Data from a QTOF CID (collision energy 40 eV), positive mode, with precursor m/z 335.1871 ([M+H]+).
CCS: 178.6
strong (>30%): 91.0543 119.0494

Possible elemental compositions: C20H22N4O (+1.4 ppm), C12H26N6O3S (+3.3 ppm), C14H24F2N4O3 (-5.5 ppm), C17H28F2O2S (+6.0 ppm), C17H32ClO2P (-9.0 ppm); 33 CHNOPSFCl formulas within 10 ppm. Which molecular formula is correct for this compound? C20H22N4O. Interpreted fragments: 119.0494 C8H7O+, 91.0543 C7H7+. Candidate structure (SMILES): n1c(C)ccc(C#N)c1N1CCCN(C(=O)c2cccc(C)c2)CC1.
